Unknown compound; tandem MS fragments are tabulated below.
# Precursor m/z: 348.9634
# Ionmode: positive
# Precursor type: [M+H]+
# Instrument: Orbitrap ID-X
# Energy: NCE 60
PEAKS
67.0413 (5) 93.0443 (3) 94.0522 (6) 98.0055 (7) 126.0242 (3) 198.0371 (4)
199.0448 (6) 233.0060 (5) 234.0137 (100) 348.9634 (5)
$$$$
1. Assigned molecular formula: C12H10Cl2N2O2S2
2. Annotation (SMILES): Cc1cc(Cl)c(Sc2ccncc2S(N)(=O)=O)c(Cl)c1
